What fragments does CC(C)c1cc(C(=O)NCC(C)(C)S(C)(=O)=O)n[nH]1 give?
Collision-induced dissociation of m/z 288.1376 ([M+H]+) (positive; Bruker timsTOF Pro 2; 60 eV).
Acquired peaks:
Mass = 137.072, 122.048, 94.054
Relative intensity = 1000, 320, 173
assignment = C7H9N2O+, C6H6N2O+, C5H6N2+
